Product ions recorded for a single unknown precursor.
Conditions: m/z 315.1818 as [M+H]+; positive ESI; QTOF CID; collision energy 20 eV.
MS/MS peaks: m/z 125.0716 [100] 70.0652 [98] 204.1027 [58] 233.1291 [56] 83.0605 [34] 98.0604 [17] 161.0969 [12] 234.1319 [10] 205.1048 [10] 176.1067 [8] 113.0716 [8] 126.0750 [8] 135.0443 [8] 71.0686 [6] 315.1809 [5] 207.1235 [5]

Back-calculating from [M+H]+, 315.1818 - 1.0073 yields a neutral mass of 314.1745 Da.
Of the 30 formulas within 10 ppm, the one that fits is C17H22N4O2 (+0.8 ppm, RDBE 9).
Working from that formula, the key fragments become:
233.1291 C13H17N2O2+, loss of C4H6N2
204.1027 C12H14NO2+, loss of C5H9N3
161.0969 C11H13O+, loss of C6H10N4O
125.0716 C6H9N2O+, loss of C11H14N2O
98.0604 C5H8NO+, loss of C12H15N3O
83.0605 C4H7N2+, loss of C13H16N2O2
70.0652 C4H8N+, loss of C13H15N3O2; pyrrolinium (proline/pyrrolidine immonium)
Final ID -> COc1ccc(C2CCCN2C(=O)NCc2c[nH]nc2C)cc1 | C17H22N4O2
